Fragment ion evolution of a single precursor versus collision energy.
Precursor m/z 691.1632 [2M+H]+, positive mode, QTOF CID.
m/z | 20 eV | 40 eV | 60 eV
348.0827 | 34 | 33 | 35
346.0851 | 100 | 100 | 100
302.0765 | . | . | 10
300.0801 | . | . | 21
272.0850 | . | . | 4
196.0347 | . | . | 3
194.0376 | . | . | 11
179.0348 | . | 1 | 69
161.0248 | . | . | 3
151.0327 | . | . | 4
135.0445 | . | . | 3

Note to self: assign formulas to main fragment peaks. 346.0851 C18H17ClNO4+; 194.0376 C10H9ClNO+; 179.0348 C9H7O4+. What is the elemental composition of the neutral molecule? C18H16ClNO4. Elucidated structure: c1cc(OCC(=O)O)cc(C(=O)N2CCc3c(Cl)cccc3C2)c1.
